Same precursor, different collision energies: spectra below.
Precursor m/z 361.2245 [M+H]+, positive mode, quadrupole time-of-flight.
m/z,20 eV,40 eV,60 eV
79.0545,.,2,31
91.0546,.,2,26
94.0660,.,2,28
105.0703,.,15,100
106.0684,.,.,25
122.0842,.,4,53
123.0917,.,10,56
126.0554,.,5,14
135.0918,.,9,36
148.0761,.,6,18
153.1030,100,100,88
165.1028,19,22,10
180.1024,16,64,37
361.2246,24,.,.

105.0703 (C8H9+) becomes the base peak at high energy, while 153.1030 (C8H13N2O+) holds that role at low energy.
FRAGMENTS: 180.1024 C10H14NO2+, 165.1028 C9H13N2O+, 153.1030 C8H13N2O+, 148.0761 C9H10NO+, 135.0918 C8H11N2+, 126.0554 C6H8NO2+, 123.0917 C7H11N2+, 122.0842 C7H10N2+
FORMULA: C19H28N4O3
SMILES: C(=O)(NCC1CCOC1c1ccnn1C)N1CC2CC3CC2C1C3OC
